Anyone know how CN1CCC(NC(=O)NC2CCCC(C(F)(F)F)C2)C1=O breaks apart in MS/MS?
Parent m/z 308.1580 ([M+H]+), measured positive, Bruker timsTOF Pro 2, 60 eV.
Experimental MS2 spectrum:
#mass	Abund %
70.0660	2
85.0473	4
87.0920	10
89.0196	2
91.0553	7
97.0765	42
98.0606	15
103.0366	6
109.0452	28
111.0609	34
113.0721	6
115.0869	100
131.0675	14
